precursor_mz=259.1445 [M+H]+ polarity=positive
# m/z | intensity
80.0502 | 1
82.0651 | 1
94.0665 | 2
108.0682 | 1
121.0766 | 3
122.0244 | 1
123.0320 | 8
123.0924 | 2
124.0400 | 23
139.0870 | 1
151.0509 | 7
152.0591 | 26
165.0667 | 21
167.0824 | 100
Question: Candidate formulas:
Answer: C8H18N8S (-1.1 ppm), C15H18N2O2 (+1.5 ppm), C12H22ClF3 (+3.9 ppm), C14H23ClO2 (-5.6 ppm), C10H18F4N2O (+6.6 ppm); 13 CHNOPSFCl formulas within 10 ppm
Question: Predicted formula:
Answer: C15H18N2O2
Question: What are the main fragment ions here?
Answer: 167.0824 C8H11N2O2+; 165.0667 C8H9N2O2+; 152.0591 C7H8N2O2+; 151.0509 C7H7N2O2+; 124.0400 C6H6NO2+; 123.0320 C6H5NO2+
Question: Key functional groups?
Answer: ester; pyridine; alkyne
Question: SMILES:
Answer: C#CCC(OC(=O)c1ccnc(N(C)C)c1)C1CC1
Question: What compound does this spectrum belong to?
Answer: 1-cyclopropylbut-3-yn-1-yl 2-(dimethylamino)pyridine-4-carboxylate
Question: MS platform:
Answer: Bruker timsTOF Pro 2
Question: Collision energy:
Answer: 40 eV
Question: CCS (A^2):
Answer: 164.9
